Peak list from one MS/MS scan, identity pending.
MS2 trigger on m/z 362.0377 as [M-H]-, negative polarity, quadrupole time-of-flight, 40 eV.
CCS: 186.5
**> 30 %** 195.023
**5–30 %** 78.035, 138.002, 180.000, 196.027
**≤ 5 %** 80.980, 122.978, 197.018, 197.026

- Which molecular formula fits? C16H14ClN3O3S
- What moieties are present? amide; benzene ring; thiophene; pyrimidine; aryl chloride
- Structure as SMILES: n1(C)c(=O)c2cc(C(=O)NCc3ccccc3Cl)sc2n(C)c1=O
